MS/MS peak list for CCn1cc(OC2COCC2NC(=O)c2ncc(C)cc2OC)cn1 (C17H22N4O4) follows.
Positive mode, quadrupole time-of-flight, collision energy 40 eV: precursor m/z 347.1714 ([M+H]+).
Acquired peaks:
intense (> 30 %) | 92.050 [C6H6N+], 122.061 [C7H8NO+]
moderate (5–30 %) | 150.056 [C8H8NO2+]
faint (≤ 5 %) | 150.092 [C9H12NO+], 149.072 [C8H9N2O+]
